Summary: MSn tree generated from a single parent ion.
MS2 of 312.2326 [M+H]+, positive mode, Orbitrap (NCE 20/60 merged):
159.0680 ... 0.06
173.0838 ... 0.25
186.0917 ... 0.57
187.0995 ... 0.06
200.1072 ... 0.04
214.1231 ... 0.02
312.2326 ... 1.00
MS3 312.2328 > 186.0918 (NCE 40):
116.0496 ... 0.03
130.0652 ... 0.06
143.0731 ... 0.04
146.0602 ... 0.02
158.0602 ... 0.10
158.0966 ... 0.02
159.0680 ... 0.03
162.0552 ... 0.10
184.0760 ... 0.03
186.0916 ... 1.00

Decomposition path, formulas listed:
C21H30NO+ -(C9H18)-> C12H12NO+
formula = C21H29NO
smiles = CCCCC=CCCCCCc1cc(=O)c2ccccc2n1C
name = (Z)-1-Methyl-2-(undec-6-enyl)quinolin-4(1H)-one
reported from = Tetradium ruticarpum
